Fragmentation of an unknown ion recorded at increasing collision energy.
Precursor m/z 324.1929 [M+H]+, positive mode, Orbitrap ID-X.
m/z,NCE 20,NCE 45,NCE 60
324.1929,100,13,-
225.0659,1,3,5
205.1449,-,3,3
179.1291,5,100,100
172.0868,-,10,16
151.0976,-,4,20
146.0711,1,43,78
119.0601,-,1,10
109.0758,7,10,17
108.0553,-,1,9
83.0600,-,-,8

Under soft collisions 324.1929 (C17H22N7+) leads; under hard collisions 179.1291 (C9H15N4+) leads.
What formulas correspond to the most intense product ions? 179.1291 C9H15N4+; 172.0868 C10H10N3+; 151.0976 C7H11N4+; 146.0711 C8H8N3+. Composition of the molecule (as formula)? C17H21N7. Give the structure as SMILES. CCNc1cc(C)nc(N2CCN(c3cc(C#N)ccn3)CC2)n1. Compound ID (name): 2-{4-[4-(ethylamino)-6-methylpyrimidin-2-yl]piperazin-1-yl}pyridine-4-carbonitrile.
